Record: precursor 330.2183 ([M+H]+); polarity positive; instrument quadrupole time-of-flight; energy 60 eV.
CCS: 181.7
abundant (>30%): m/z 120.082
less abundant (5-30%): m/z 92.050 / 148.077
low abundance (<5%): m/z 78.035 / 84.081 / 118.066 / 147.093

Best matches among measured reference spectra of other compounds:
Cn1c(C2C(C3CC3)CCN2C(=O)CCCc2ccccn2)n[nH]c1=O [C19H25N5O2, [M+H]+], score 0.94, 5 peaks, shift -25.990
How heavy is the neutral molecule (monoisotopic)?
329.2103
What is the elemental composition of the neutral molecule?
C19H27N3O2
What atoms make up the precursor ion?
C19H28N3O2+
In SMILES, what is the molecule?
O=C(CCCc1ccccn1)NC1(C(=O)NCC2CC2)CCCC1
